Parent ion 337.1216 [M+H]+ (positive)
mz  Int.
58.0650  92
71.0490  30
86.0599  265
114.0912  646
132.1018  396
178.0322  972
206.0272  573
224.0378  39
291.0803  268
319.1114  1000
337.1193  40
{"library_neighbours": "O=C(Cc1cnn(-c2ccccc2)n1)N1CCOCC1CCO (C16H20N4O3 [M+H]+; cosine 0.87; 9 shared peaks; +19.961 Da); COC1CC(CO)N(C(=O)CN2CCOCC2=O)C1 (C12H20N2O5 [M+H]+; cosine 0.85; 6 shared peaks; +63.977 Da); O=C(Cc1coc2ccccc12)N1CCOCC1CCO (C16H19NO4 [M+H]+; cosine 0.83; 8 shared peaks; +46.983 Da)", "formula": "C16H20N2O4S", "neutral_losses": "H2O (water) to 319.1114", "groups": "amide; alcohol; morpholine; furan; thiazole", "smiles": "Cc1ccc(-c2nc(CC(=O)N3CCOCC3CCO)cs2)o1", "instrument": "Orbitrap ID-X", "collision_energy": "NCE 30"}
